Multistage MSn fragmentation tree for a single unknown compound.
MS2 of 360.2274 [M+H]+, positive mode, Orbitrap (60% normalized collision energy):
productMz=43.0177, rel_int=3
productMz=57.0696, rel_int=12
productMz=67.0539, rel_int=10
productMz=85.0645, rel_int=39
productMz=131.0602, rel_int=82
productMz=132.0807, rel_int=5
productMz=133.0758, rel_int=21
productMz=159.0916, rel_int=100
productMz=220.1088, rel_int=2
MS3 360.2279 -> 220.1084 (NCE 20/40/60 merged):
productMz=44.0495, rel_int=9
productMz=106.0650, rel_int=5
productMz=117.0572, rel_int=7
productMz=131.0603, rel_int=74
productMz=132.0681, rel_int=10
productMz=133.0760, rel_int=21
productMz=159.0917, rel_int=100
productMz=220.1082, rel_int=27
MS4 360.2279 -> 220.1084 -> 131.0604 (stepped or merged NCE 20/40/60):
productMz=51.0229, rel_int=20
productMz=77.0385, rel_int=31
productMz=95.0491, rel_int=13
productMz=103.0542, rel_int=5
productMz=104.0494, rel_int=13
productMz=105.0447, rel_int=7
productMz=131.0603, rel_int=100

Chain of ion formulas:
C20H30N3O3+ -(C9H16O)-> C11H14N3O2+ -(C3H7NO2)-> C8H7N2+
- Proposed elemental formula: C20H29N3O3
- Tentative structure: CC(Cc1cccc2c1cnn2C1CCCCO1)NC(=O)OC(C)(C)C
